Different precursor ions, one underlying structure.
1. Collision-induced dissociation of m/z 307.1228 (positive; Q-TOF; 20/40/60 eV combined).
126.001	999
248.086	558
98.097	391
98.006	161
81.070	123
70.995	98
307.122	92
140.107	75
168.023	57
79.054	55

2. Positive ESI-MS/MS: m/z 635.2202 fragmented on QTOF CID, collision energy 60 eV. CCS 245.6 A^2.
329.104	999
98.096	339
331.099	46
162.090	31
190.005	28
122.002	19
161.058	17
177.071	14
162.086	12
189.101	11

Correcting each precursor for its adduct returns 306.1155 from 307.1228 as [M+H]+, 306.1155 from 635.2202 as [2M+Na]+.
FORMULA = C14H18N4O2S
FRAGMENTS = from the [M+H]+ precursor, 248.086 C12H14N3OS+, 140.107 C8H14NO+, 98.097 C6H12N+, 98.006 C4H4NS+, 81.070 C6H9+
SMILES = CC(=O)NC1(c2noc(-c3scnc3C)n2)CCCCC1
